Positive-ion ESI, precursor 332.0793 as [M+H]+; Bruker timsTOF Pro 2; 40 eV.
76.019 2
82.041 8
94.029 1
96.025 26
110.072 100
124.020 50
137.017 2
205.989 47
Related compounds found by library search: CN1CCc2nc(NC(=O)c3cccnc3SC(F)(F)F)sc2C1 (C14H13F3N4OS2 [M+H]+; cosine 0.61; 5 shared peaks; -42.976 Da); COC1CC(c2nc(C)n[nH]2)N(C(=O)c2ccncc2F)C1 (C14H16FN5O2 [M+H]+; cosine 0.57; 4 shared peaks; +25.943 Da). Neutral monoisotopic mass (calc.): 331.0715. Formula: C12H12F3N5OS. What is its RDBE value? 8. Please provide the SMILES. O=C(NCCCc1nc[nH]n1)c1cccnc1SC(F)(F)F.
